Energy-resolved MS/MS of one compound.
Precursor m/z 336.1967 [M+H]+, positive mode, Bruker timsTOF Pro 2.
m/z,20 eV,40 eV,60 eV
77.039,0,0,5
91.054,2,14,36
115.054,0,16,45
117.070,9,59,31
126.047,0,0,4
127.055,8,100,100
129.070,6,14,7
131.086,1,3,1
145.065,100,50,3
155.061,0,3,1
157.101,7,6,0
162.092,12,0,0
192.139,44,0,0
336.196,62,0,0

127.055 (C10H7+) becomes the base peak at high energy, while 145.065 (C10H9O+) holds that role at low energy.
Question: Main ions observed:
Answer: 192.139 C12H18NO+; 162.092 C10H12NO+; 145.065 C10H9O+; 129.070 C10H9+; 127.055 C10H7+; 117.070 C9H9+; 115.054 C9H7+; 91.054 C7H7+
Question: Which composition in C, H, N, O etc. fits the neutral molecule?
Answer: C22H25NO2
Question: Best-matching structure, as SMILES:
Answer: O=C(NCC1(c2ccccc2)CCOCC1)C1CC1c1ccccc1
